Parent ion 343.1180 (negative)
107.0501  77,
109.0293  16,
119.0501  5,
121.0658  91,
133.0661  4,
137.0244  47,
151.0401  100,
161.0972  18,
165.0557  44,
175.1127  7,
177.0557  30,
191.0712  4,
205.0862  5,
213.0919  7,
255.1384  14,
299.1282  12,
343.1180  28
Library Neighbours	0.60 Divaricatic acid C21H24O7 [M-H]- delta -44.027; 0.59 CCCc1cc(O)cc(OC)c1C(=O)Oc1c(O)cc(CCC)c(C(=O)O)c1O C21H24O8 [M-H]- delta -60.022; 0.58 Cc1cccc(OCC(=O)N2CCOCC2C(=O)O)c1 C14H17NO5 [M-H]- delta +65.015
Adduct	[M-H]-
Candidate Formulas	C19H20O6 (-2.1 ppm), C13H29O4PS2 (+2.3 ppm), C10H22FN4O6P (-2.4 ppm), C13H26Cl2N2O4 (-4.9 ppm); 38 CHNOPSFCl formulas within 5 ppm
Formula	C19H20O6
Precursor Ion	C19H19O6-
Rdbe	10
Class	Gamma butyrolactones
Smiles	CC1CC2(O)OC(=O)C3=C2C(CCC3)C12CC(c1ccoc1)OC2=O
Instrument	Orbitrap ID-X
Collision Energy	30% (normalized)
